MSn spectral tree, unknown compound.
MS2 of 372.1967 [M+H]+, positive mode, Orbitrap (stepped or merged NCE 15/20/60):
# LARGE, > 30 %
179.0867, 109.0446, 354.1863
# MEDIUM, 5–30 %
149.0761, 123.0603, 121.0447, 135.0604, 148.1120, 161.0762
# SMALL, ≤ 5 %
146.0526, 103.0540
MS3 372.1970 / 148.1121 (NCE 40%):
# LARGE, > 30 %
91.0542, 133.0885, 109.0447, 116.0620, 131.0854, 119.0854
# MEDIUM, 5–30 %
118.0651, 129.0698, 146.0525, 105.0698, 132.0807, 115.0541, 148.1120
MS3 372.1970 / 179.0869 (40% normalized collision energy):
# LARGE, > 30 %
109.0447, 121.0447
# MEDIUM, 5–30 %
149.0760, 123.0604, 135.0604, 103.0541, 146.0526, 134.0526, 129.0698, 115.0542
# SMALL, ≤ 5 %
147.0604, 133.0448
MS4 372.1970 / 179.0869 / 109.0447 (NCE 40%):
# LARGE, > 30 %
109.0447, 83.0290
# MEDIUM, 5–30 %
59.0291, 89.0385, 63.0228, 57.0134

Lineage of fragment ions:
C22H27FNO3+, minus C12H13FO3 gives C10H14N+
C22H27FNO3+, minus C11H15NO2 gives C11H12FO+, minus C4H6O gives C7H6F+
Formula: C22H26FNO3
Smiles: Cc1cc(C)cc(C(O)CNC(=O)C2(c3ccc(F)cc3)CCOCC2)c1
